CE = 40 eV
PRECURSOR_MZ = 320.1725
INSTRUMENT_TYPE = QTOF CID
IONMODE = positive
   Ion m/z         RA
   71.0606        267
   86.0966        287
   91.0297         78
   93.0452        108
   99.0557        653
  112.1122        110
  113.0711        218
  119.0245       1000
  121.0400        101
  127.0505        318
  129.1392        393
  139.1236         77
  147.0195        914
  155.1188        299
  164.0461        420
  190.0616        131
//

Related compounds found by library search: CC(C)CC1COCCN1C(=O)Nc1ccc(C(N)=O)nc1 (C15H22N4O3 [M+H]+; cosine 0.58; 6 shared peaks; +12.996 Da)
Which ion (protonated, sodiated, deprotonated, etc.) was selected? [M+H]+
Candidate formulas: C15H21N5O3 (+2.5 ppm), C15H21F4N3 (-6.1 ppm), C10H21F4N5O2 (+6.5 ppm); 20 CHNOPSFCl formulas within 10 ppm
Q: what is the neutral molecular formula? C15H21N5O3
Canonical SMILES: CC(C)CC1C(=O)NCCN1C(=O)Nc1cccc(C(N)=O)n1
